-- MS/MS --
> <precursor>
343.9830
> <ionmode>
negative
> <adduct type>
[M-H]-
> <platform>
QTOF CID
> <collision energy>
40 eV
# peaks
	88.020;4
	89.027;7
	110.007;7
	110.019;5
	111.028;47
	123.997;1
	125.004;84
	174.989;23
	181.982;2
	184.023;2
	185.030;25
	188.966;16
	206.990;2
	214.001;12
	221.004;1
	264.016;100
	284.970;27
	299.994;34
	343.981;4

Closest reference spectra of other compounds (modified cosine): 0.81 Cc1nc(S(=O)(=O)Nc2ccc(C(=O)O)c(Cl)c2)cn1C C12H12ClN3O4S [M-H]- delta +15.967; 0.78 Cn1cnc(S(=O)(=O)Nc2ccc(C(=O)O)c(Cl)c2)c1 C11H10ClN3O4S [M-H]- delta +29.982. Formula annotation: C13H12ClNO4S2. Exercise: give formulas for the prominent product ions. 299.994 C12H11ClNO2S2-, 284.970 C11H8ClNO2S2-, 264.016 C12H10NO2S2-, 174.989 C6H7O2S2-, 111.028 C6H7S-. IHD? 8. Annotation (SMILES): S(=O)(=O)(Nc1ccc(Cl)c(C(=O)O)c1)c1ccc(CC)s1.
